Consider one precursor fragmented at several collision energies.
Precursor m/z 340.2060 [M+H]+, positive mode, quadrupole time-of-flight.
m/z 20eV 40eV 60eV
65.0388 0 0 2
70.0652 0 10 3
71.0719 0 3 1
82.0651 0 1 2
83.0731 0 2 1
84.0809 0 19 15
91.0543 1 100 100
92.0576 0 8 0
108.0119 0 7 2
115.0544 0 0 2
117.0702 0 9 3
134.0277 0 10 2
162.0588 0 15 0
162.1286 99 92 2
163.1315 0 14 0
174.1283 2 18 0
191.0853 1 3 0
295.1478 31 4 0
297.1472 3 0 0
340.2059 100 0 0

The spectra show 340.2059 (C17H30N3O2S+) as the strongest signal at low energy, with 91.0543 (C7H7+) taking its place at high energy.
1. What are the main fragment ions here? 295.1478 C15H23N2O2S+, 174.1283 C12H16N+, 162.1286 C11H16N+, 162.0588 C6H12NO2S+, 91.0543 C7H7+, 84.0809 C5H10N+, 70.0652 C4H8N+
2. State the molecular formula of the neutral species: C17H29N3O2S
3. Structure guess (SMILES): C(c1ccccc1)C(CNC1CCN(S(C)(=O)=O)CC1)N(C)C
4. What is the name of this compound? N-[2-(dimethylamino)-3-phenylpropyl]-1-methanesulfonylpiperidin-4-amine
